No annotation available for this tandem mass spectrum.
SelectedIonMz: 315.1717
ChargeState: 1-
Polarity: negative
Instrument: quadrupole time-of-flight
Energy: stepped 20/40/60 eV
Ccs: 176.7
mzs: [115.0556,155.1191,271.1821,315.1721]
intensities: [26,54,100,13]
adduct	[M-H]-
neutral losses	CO2 (carbon dioxide) to 271.1821
formula	C18H24N2O3
smiles	CC1(C)CCN(CC(=O)NC2CC(C(=O)O)c3ccccc32)C1
name	3-[2-(3,3-dimethylpyrrolidin-1-yl)acetamido]-2,3-dihydro-1H-indene-1-carboxylic acid
